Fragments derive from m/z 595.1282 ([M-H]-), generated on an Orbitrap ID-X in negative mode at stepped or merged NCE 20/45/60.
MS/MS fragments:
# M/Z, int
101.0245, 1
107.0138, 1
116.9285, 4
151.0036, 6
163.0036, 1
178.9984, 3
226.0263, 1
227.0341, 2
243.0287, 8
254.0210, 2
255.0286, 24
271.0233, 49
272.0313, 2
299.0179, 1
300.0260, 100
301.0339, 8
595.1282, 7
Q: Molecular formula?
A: C26H28O16
Q: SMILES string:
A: O=c1c(OC2OC(CO)C(O)C(O)C2OC2OCC(O)(CO)C2O)c(-c2ccc(O)c(O)c2)oc2cc(O)cc(O)c12
